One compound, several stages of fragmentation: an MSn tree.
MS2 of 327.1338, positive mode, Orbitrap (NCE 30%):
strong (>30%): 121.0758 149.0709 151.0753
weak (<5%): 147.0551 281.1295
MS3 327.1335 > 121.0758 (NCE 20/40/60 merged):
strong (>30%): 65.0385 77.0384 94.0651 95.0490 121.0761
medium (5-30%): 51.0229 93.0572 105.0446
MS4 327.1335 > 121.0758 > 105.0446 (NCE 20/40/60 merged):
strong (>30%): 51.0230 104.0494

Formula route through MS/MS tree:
C18H19N2O4+ -(C11H10O4)-> C7H9N2+ -(CH4)-> C6H5N2+
Question: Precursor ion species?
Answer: [M+H]+
Question: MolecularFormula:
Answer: C18H18N2O4
Question: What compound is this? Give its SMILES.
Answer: COc1ccc(CC(=O)N2CC(=O)Nc3ccccc32)cc1OC
